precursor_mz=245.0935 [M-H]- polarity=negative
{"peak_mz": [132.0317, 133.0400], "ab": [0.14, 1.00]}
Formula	C13H14N2O3
Fragments	133.0400 C7H5N2O-; 132.0317 C7H4N2O-
Rdbe	8
Smiles	N#Cc1ccc(O)c(NC(=O)C2CCCOC2)c1
Instrument	Bruker timsTOF Pro 2
Collision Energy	40 eV
Ccs	158.9
